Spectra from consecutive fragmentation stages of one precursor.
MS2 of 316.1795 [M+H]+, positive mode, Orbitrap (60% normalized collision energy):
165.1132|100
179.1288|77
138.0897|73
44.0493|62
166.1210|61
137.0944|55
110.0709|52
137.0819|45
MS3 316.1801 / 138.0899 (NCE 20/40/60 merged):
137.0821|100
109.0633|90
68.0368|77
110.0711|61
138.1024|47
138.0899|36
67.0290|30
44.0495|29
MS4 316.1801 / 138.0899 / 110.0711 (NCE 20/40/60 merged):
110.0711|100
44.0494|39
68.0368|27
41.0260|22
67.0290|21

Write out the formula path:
C13H26N5O2S+, minus C7H16NO2S gives C6H10N4+, minus CH2N gives C5H8N3+
FORMULA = C13H25N5O2S
SMILES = C(C)CCS(=O)(=O)NCCNc1cc(NCC)nc(C)n1
